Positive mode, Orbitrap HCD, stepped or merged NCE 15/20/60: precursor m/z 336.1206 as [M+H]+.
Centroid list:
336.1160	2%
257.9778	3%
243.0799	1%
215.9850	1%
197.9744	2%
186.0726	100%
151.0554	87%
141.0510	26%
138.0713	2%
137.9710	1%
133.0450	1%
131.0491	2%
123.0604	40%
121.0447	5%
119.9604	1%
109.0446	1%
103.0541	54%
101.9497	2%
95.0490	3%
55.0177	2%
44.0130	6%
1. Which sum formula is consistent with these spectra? C18H16F3NO2
2. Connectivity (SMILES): CC(C(=O)NC1CCOc2c(F)cccc21)c1c(F)cccc1F
